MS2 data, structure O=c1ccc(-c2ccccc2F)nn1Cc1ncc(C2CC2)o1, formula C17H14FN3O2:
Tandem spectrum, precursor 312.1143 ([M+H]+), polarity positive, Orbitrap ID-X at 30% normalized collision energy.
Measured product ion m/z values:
strong (>30%): 122.0597
medium (5-30%): 67.0540
weak (<5%): 94.0648
